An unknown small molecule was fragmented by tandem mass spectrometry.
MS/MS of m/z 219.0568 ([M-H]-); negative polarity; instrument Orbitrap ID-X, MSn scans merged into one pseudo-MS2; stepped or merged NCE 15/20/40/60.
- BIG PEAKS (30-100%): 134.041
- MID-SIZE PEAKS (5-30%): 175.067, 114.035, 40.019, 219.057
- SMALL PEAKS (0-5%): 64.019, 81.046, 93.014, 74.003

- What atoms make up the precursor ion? C11H8FN2O2-
- Give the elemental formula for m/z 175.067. C10H8FN2-
- Molecular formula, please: C11H9FN2O2
- Which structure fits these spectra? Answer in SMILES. Cc1nn(-c2cccc(F)c2)cc1C(=O)O
